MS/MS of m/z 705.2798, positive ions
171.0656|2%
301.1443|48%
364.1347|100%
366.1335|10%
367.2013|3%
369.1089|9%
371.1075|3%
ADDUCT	[2M+Na]+
FORMULA	C20H23NO2S
FRAGMENTS	364.1347 C20H23NNaO2S+
INSTRUMENT	Bruker timsTOF Pro 2
COLLISION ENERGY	20/40/60 eV combined
CCS	257.0
